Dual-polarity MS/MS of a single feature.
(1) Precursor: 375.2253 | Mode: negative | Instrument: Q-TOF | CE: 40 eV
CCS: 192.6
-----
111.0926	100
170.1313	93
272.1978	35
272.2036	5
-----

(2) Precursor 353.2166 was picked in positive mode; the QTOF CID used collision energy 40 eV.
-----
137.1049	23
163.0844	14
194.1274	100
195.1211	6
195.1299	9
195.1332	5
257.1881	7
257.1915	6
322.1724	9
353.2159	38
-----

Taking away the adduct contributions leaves 330.2271 from 375.2253 as [M+HCOO]-; 330.2274 from 353.2166 as [M+Na]+.
- Which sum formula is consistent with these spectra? C15H30N4O4
- Assign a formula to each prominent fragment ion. from the [M+HCOO]- precursor, 272.1978 C13H26N3O3-; 170.1313 C8H16N3O-; 111.0926 C6H11N2-
- Which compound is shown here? N-(1,4-dimethoxybutan-2-yl)-2-{[(methylcarbamoyl)amino]methyl}piperidine-1-carboxamide
- Annotated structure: CNC(=O)NCC1CCCCN1C(=O)NC(CCOC)COC
